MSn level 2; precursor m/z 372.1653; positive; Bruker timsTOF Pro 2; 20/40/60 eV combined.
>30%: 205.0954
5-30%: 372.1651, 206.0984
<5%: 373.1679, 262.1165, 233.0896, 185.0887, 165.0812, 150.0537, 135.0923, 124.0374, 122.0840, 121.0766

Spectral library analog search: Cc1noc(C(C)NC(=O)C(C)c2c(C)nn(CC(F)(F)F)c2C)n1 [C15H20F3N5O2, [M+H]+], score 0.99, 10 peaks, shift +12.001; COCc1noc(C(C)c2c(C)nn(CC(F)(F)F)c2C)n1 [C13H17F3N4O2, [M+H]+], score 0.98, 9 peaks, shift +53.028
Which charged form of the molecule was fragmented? [M+H]+
What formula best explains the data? C16H20F3N5O2
Annotate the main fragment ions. 205.0954 C9H12F3N2+
Neutral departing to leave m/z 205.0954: C7H9N3O2
What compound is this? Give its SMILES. Cc1nn(CC(F)(F)F)c(C)c1C(C)C(=O)NCc1nc(C2CC2)no1
